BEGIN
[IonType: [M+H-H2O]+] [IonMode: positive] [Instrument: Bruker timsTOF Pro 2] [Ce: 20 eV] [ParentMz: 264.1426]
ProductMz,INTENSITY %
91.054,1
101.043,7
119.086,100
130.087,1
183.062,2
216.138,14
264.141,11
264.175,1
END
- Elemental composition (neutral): C15H23NO2S
- Can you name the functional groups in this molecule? amide, alcohol, thioether, benzene ring
- Can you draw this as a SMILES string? CSCC(C)(O)CNC(=O)C(C)(C)c1ccccc1
